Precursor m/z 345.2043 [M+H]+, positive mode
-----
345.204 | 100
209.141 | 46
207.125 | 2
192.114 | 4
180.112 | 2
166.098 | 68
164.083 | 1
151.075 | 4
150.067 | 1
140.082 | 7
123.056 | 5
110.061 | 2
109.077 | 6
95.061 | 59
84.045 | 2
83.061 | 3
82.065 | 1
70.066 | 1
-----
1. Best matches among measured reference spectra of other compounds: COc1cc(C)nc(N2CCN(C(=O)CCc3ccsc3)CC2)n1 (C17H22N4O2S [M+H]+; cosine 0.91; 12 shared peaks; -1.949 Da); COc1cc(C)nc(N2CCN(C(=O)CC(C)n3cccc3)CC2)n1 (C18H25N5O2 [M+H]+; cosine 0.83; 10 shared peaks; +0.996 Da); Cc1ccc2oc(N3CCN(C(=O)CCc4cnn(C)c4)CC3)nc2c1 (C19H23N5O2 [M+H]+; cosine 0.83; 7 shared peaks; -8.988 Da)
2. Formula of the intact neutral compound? C17H24N6O2
3. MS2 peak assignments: 209.141 C10H17N4O+, 166.098 C8H12N3O+, 140.082 C6H10N3O+, 109.077 C6H9N2+, 95.061 C5H7N2+
4. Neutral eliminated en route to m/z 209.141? C7H8N2O
5. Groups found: amide, methoxy, piperazine, pyrazole, pyrimidine
6. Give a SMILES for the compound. C(=O)(CCc1cnn(C)c1)N1CCN(c2nc(C)cc(OC)n2)CC1
7. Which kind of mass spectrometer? Bruker timsTOF Pro 2
8. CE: 20/40/60 eV combined
9. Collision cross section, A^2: 175.1
